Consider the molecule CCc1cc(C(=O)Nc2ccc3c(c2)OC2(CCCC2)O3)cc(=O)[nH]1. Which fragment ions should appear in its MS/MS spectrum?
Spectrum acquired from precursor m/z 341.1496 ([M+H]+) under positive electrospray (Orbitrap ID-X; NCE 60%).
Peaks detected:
mz | RelativeIntensity
---: | ---:
67.054 | 53
79.054 | 100
94.065 | 42
122.060 | 91
123.068 | 63
150.055 | 76
